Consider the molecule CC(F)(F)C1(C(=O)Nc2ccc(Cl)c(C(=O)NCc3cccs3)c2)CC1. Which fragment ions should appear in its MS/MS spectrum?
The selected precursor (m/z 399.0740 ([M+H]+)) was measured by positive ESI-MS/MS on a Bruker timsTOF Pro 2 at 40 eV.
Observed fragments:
97.0111 100 C5H5S+
179.9850 43 C8H3ClNO2+
198.0116 3
218.0379 3
224.0279 11 C11H8ClFNO+
238.0423 2
246.0318 3 C13H9ClNO2+
266.0380 54 C13H10ClFNO2+
286.0446 41 C13H11ClF2NO2+
Collision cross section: 193.0
